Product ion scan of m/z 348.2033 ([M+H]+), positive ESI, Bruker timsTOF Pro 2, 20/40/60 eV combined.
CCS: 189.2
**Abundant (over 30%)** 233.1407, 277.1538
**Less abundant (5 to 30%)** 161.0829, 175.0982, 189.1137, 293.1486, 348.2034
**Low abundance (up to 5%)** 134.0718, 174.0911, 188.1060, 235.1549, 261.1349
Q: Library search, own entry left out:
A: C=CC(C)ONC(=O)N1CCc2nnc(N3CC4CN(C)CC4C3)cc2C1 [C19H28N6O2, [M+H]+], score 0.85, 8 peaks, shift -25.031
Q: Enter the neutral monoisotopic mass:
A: 347.1957
Q: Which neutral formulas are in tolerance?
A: C17H25N5O3 (+0.8 ppm), C12H28F3N5OS (-1.9 ppm), C17H33NO2S2 (+2.2 ppm), C15H22FN9 (-6.3 ppm); 23 CHNOPSFCl formulas within 10 ppm
Q: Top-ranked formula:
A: C17H25N5O3
Q: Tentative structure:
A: C=CC(C)ONC(=O)N1CCc2nnc(N3CCCOCC3)cc2C1
